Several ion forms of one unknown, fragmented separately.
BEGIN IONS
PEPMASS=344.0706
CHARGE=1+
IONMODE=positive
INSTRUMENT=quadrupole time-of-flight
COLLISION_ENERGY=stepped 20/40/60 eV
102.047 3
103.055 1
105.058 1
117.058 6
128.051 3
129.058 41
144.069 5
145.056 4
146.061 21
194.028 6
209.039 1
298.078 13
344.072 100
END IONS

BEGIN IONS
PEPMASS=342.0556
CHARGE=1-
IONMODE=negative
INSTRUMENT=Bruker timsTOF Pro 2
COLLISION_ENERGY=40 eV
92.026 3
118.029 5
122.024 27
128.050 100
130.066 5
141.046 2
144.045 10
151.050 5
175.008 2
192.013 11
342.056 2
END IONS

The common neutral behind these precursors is 343.0633 from 344.0706 as [M+H]+; 343.0629 from 342.0556 as [M-H]-.
FORMULA	C16H13N3O4S
FRAGMENTS	from the [M+H]+ precursor, 298.078 C16H14N2O2S+, 194.028 C9H8NO2S+, 129.058 C9H7N+
SMILES	O=[N+]([O-])c1ccc(CNS(=O)(=O)c2cccc3cnccc23)cc1
